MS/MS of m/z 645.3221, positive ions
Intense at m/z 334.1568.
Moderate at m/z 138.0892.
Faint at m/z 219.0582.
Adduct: [2M+Na]+
Neutral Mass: 311.1667
Formula: C15H25N3O2S
Fragments: 138.0892 C6H13NNaO+
Rdbe: 5
Smiles: CCc1nc(CCNC(=O)N2CCC(C)C2CO)sc1C
Instrument: Bruker timsTOF Pro 2
Collision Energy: 40 eV
Ccs: 248.8
